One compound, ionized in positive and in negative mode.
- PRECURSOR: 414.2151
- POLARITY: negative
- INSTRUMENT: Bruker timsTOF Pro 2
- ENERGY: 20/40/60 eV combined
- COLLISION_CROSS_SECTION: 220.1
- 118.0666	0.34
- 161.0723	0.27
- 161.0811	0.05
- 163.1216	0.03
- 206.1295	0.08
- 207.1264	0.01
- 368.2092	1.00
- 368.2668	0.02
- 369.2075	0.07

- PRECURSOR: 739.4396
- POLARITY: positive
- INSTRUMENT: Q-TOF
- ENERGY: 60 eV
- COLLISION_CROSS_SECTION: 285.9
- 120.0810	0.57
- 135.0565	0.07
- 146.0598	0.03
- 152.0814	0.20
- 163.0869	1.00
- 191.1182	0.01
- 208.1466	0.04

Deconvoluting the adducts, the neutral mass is 369.2169 from 414.2151 as [M+HCOO]-, 369.2162 from 739.4396 as [2M+H]+.
1. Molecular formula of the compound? C20H27N5O2
2. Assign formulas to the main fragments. from the [2M+H]+ precursor, 163.0869 C9H11N2O+; 152.0814 C7H10N3O+; 135.0565 C7H7N2O+; 120.0810 C8H10N+
3. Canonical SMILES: CC(NC(=O)c1cc(C2CC2)nn1C(C)(C)C)c1ccc(NC(N)=O)cc1
4. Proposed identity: 1-tert-butyl-N-{1-[4-(carbamoylamino)phenyl]ethyl}-3-cyclopropyl-1H-pyrazole-5-carboxamide
